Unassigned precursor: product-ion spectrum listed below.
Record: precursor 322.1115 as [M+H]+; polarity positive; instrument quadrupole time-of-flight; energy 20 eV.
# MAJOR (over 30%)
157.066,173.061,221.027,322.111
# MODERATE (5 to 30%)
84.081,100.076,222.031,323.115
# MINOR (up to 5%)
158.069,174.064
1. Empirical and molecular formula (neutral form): C16H19NO4S
2. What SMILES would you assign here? C1CC(CO)CN1S(=O)(=O)c1ccc(OC)c2ccccc12
